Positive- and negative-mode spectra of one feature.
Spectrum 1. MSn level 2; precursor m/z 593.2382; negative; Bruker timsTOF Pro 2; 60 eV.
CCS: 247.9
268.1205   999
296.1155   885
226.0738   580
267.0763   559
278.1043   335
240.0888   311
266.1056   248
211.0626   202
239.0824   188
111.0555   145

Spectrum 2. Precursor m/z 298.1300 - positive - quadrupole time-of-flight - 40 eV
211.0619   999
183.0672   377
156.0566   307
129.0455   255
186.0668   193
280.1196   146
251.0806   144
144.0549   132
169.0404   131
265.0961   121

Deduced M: 297.1227 from 593.2382 as [2M-H]-; 297.1227 from 298.1300 as [M+H]+.
Identify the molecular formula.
C15H15N5O2
Formula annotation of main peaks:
from the [2M-H]- precursor, 296.1155 C15H14N5O2-, 278.1043 C15H12N5O-, 268.1205 C14H14N5O-, 240.0888 C12H10N5O-, 226.0738 C11H8N5O-
Structural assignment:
O=c1[nH]c(NC2(CO)CC2)nc2c1cnn2-c1ccccc1
Give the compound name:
6-{[1-(hydroxymethyl)cyclopropyl]amino}-1-phenyl-1H,4H,5H-pyrazolo[3,4-d]pyrimidin-4-one
